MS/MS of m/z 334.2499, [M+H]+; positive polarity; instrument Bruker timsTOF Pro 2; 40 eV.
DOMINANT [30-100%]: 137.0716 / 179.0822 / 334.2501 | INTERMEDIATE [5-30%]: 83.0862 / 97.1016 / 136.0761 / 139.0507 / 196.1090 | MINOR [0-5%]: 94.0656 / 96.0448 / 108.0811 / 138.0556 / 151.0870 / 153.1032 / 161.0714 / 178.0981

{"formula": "C19H31N3O2", "smiles": "Cc1nc(=O)[nH]c(C)c1CCC(=O)NC(C)C(C)C1CCCCC1"}
